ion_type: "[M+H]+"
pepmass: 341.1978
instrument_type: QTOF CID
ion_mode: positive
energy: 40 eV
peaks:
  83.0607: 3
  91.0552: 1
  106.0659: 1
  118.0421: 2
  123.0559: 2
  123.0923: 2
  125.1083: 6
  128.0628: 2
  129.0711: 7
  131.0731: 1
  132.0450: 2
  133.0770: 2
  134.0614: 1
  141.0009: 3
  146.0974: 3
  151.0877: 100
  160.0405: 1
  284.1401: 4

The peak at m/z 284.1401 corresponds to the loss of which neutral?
C3H7N
What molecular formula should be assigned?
C19H24N4O2
Output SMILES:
Cc1n[nH]c(C(C)C)c1C(=O)NCc1ccc(C(=O)NC2CC2)cc1
